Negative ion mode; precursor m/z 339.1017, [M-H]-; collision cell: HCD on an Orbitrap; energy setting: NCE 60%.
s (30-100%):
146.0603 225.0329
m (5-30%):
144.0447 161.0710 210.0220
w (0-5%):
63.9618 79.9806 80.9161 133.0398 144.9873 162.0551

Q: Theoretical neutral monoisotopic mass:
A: 340.1093
Q: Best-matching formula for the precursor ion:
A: C15H19N2O5S-
Q: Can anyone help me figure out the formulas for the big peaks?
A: 225.0329 C9H9N2O3S-; 210.0220 C9H8NO3S-; 146.0603 C9H8NO-; 144.0447 C9H6NO-
Q: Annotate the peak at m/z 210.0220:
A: C9H8NO3S-
Q: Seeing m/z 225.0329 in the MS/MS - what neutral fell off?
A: C6H10O2
Q: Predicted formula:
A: C15H20N2O5S
Q: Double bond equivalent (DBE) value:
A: 7
Q: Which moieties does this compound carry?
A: carboxylic acid, lactam, sulfonamide, benzene ring
Q: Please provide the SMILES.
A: CCCCC(NS(=O)(=O)c1ccc2c(c1)CCC(=O)N2)C(=O)O
